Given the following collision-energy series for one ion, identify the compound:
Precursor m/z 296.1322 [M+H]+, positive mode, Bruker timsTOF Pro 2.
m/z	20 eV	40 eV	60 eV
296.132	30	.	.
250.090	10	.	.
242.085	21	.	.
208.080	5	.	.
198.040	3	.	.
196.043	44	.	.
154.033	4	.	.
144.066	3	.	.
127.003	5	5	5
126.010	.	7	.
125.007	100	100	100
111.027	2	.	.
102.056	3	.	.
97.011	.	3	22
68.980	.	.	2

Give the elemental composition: C15H21NO3S
Give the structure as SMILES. CCOC(=O)CCN(CC1CC1)C(=O)c1ccc(C)s1
